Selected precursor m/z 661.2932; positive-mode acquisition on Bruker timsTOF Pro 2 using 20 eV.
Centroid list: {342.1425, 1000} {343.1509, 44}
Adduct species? [2M+Na]+. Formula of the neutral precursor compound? C16H21N3O4. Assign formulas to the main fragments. 342.1425 C16H21N3NaO4+.
